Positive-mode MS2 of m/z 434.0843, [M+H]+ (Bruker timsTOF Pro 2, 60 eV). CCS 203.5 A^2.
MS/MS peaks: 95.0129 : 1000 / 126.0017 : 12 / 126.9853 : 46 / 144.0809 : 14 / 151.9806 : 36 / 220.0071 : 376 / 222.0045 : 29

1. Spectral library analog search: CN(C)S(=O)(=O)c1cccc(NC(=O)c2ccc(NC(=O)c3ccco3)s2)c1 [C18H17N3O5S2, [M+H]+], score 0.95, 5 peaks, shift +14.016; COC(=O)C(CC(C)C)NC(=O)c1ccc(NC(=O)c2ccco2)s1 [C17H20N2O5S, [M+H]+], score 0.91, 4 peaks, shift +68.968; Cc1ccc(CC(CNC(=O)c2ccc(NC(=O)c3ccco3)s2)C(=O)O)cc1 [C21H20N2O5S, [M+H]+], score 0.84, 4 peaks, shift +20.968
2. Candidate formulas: C14H18Cl2FN9S (+0.8 ppm), C19H19N3O5S2 (+0.9 ppm), C10H17ClF5N5O6 (-4.0 ppm), C13H15F4N3O9 (+6.0 ppm), C12H19ClF2N5O6P (+9.4 ppm); 277 CHNOPSFCl formulas within 10 ppm
3. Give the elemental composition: C19H19N3O5S2
4. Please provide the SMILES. Cc1ccc(S(=O)(=O)N(C)C)cc1NC(=O)c1ccc(NC(=O)c2ccco2)s1
